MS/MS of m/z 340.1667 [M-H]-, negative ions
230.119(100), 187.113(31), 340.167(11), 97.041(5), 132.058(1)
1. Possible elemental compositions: C19H23N3O3 (+0.1 ppm), C9H21F2N9O3 (+1.3 ppm), C15H27F3NO2P (+2.4 ppm); 42 CHNOPSFCl formulas within 10 ppm
2. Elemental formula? C19H23N3O3
3. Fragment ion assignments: 230.119 C14H16NO2-; 187.113 C13H15O-; 97.041 C4H5N2O-
4. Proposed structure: Cc1noc(CCNC(=O)C2CC23CC(C)(C)Oc2ccccc23)n1
5. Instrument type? Bruker timsTOF Pro 2
6. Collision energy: 20 eV
7. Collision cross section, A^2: 188.1
